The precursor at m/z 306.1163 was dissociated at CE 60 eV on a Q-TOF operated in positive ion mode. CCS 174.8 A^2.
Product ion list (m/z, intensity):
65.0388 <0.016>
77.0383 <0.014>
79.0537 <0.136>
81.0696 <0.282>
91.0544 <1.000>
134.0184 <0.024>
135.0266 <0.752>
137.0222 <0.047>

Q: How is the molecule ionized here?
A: [M+H]+
Q: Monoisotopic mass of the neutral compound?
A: 305.1086
Q: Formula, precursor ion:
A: C16H20NO3S+
Q: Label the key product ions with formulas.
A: 135.0266 C8H7S+, 91.0544 C7H7+, 81.0696 C6H9+
Q: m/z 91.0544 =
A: C7H7+
Q: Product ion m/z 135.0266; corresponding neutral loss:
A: C8H13NO3
Q: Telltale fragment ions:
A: 91.0544 = benzyl/tropylium
Q: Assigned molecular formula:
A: C16H19NO3S
Q: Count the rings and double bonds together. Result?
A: 8
Q: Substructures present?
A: carboxylic acid, amide, thioether, benzene ring
Q: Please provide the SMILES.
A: O=C(O)C1CCC(NC(=O)C2CSc3ccccc32)CC1
